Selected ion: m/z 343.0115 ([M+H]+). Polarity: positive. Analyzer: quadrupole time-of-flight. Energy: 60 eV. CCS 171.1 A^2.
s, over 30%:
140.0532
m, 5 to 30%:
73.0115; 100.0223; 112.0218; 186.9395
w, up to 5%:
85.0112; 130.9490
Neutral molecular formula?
C13H15BrN2O2S
Output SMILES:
CC(C)(NC(=O)c1oc(Br)cc1C)c1ncc(C)s1
Name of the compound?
5-bromo-3-methyl-N-[2-(5-methyl-1,3-thiazol-2-yl)propan-2-yl]furan-2-carboxamide
